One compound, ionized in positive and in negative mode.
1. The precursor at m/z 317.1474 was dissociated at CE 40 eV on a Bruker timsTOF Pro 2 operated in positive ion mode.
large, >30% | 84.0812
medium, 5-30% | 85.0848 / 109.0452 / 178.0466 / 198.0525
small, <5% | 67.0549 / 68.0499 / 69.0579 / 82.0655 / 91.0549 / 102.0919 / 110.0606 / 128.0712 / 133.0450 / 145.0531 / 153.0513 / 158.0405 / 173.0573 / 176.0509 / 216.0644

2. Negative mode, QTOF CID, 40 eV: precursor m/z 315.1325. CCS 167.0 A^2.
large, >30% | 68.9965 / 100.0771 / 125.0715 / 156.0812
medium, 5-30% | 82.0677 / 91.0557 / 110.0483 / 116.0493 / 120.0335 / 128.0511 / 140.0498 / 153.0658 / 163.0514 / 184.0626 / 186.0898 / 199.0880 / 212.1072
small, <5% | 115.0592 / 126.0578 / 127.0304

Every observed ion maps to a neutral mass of 316.1401 from 317.1474 as [M+H]+, 316.1398 from 315.1325 as [M-H]-.
1. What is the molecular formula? C15H19F3N2O2
2. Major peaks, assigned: from the [M-H]- precursor, 125.0715 C6H9N2O-; 116.0493 C8H6N-; 110.0483 C5H6N2O-; 100.0771 C5H10NO-; 68.9965 CF3-
3. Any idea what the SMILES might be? CCC1(O)CN(C(=O)NC(Cc2ccccc2)C(F)(F)F)C1
